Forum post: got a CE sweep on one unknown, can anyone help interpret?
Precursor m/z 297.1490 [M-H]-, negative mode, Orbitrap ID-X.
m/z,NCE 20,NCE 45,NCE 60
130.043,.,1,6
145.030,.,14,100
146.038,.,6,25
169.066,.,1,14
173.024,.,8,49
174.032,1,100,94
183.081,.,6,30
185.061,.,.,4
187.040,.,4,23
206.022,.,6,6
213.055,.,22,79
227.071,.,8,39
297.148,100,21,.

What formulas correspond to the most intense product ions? 227.071 C14H11O3-, 213.055 C13H9O3-, 183.081 C13H11O-, 174.032 C10H6O3-, 173.024 C10H5O3-, 169.066 C12H9O-, 146.038 C9H6O2-, 145.030 C9H5O2-. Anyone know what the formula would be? C19H22O3. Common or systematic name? 8-geranylumbelliferone. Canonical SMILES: CC(C)=CCCC(C)=CCc1c(O)ccc2ccc(=O)oc12.
